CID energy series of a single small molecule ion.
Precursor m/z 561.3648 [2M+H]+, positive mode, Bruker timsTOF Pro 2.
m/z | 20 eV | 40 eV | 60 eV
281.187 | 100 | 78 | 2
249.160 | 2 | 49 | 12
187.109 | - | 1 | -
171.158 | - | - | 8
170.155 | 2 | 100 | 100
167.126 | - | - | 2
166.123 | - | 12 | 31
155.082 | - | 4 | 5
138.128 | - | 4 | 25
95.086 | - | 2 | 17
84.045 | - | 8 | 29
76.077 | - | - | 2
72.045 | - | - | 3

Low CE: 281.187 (C15H25N2O3+) most intense. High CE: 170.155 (C10H20NO+) most intense.
formula: C15H24N2O3
name: N-[(cyclohex-3-en-1-yl)methyl]-N-(2-methoxyethyl)-5-oxopyrrolidine-2-carboxamide
smiles: COCCN(CC1CC=CCC1)C(=O)C1CCC(=O)N1
